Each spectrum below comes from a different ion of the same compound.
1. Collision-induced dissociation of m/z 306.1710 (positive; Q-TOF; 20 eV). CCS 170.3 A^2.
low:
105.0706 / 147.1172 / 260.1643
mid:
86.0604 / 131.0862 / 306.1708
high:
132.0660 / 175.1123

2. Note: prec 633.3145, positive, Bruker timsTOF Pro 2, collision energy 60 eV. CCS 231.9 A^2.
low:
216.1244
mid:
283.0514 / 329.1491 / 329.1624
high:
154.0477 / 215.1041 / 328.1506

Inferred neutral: 305.1637 from 306.1710 as [M+H]+, 305.1626 from 633.3145 as [2M+Na]+
{"formula": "C17H23NO4", "fragments": "from the [2M+Na]+ precursor, 328.1506 C17H23NNaO4+; 216.1244 C10H18NO4+; 154.0477 C5H9NNaO3+", "smiles": "Cc1ccc(CCCCC(=O)N2CCOCC2C(=O)O)cc1"}
